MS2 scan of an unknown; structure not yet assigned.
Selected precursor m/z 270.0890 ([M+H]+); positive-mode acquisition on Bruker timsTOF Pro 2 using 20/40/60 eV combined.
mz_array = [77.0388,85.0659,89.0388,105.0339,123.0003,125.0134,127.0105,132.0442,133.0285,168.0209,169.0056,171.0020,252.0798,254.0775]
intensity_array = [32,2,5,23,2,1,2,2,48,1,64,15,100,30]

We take [M+H]+, so the intact neutral weighs 270.0890 - 1.0073 = 269.0817 Da.
Exam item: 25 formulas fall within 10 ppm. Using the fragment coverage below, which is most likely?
C12H16NO4P +0.1 ppm, 86%
C13H16ClNO3 -0.5 ppm, 86%
C11H12FN3O4 +2.0 ppm, 85%
C11H15N3O3S -6.3 ppm, 85%
The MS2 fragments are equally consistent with C13H16ClNO3 and with C12H16NO4P; C13H16ClNO3 is the formula (-0.5 ppm, RDBE 6).
My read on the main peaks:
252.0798 C13H15ClNO2+, loss of water (H2O)
169.0056 C8H6ClO2+, loss of C5H11NO
133.0285 C8H5O2+, loss of C5H12ClNO
105.0339 C7H5O+, loss of C6H12ClNO2; benzoyl
89.0388 C7H5+, loss of C6H12ClNO3
77.0388 C6H5+, loss of C7H12ClNO3; phenyl
Substructures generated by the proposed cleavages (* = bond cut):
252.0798 *C(=O)c1cc(CNC(=O)C(C)(C)C)ccc1Cl
169.0056 *Cc1ccc(Cl)c(C(=O)O)c1
133.0285 *Cc1ccc(*)c(C(=O)O)c1
Assigned: 2-chloro-5-[(2,2-dimethylpropanamido)methyl]benzoic acid / C13H16ClNO3 / CC(C)(C)C(=O)NCc1ccc(Cl)c(C(=O)O)c1
